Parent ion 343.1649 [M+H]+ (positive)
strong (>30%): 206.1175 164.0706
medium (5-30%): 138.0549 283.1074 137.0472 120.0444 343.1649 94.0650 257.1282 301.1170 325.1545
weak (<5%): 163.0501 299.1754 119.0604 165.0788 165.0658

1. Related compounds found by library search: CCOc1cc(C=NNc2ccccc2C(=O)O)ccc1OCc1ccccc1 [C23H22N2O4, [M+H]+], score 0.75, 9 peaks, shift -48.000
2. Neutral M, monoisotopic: 342.1580
3. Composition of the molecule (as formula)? C19H22N2O4
4. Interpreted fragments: 206.1175 C12H16NO2+, 164.0706 C9H10NO2+, 138.0549 C7H8NO2+
5. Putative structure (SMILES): CCOc1cc(C=NNc2ccccc2C(=O)O)ccc1OC(C)C
6. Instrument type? Orbitrap ID-X
7. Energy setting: 20% (normalized)
